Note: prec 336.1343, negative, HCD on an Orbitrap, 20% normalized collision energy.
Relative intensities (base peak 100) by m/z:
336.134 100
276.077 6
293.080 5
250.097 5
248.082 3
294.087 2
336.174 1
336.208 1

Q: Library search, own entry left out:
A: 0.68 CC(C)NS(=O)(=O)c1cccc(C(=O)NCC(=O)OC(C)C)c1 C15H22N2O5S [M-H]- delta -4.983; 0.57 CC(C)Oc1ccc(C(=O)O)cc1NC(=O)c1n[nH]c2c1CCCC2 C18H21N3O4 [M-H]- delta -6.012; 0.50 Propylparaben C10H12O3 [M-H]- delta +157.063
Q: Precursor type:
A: [M-H]-
Q: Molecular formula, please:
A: C19H19N3O3
Q: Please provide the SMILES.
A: Cc1ccc2c(Nc3ccc(O)cc3)c(C(=O)OC(C)C)cnc2n1
Q: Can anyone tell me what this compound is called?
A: PROPAN-2-YL 4-[(4-HYDROXYPHENYL)AMINO]-7-METHYL-1,8-NAPHTHYRIDINE-3-CARBOXYLATE
